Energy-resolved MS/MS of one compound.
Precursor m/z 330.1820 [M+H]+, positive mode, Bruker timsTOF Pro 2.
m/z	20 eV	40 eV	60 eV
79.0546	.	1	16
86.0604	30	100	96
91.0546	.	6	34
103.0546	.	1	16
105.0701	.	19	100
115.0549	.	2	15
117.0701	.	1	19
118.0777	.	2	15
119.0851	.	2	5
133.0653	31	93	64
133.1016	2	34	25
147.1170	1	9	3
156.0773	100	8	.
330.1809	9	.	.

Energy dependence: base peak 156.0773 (C6H10N3O2+) at low CE -> 105.0701 (C8H9+) at high CE.
- What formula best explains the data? C18H23N3O3
- Give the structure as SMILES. CC(C)c1ccc(CCC(=O)N2CCOCC2c2ncon2)cc1
